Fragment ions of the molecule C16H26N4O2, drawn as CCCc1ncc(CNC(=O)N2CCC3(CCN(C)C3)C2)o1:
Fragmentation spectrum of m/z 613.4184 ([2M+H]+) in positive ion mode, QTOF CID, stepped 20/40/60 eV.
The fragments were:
mz,intensity,formula
82.029,3,C4H4NO+
124.077,8,C7H10NO+
167.118,34,C9H15N2O+
182.131,2,
184.145,21,C9H18N3O+
196.146,4,C10H18N3O+
238.155,12,C12H20N3O2+
307.214,100,C16H27N4O2+
Collision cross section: 239.8
